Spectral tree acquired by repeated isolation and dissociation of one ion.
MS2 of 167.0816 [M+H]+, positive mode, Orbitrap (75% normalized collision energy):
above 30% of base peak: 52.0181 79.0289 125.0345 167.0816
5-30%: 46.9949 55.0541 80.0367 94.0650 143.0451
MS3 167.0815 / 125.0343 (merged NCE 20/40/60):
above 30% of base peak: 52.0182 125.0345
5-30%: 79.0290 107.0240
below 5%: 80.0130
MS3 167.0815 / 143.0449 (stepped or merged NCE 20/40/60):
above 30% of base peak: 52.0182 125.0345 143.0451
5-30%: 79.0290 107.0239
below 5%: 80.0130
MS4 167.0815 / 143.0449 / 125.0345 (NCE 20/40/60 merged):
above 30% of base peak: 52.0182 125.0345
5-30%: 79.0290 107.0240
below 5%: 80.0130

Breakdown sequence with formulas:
C8H11N2O2+, minus C3H6 gives C5H5N2O2+
Determine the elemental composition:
C8H10N2O2
What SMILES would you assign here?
n12cc(C(=O)O)nc1CCCC2
